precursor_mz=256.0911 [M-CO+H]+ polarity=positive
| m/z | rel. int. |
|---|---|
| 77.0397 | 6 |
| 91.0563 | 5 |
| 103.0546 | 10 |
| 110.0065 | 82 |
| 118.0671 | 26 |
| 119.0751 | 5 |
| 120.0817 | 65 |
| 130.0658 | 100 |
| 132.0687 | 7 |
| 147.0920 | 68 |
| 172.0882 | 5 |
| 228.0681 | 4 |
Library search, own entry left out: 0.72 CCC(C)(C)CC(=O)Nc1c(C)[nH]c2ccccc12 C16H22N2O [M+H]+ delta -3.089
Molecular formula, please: C15H13N3OS
Formula, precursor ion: C14H14N3S+
Diagnostic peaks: 77.0397 = phenyl
Translate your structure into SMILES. c1cccc2c1N(Cc1nc(-c3cccs3)no1)CC2
Instrument: Bruker timsTOF Pro 2
Which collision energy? 40 eV
Collision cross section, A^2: 159.0
